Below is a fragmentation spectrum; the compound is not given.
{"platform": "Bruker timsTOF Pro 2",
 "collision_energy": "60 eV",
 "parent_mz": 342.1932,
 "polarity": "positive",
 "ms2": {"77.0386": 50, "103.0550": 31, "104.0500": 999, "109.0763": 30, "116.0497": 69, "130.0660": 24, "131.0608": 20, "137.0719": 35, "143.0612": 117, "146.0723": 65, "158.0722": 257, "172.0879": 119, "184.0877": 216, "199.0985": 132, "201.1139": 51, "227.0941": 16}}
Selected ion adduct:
[M+H]+
What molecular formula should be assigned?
C18H23N5O2
Top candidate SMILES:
COC1(CNC(=O)N2CCn3c(nnc3-c3ccccc3)C2)CCC1
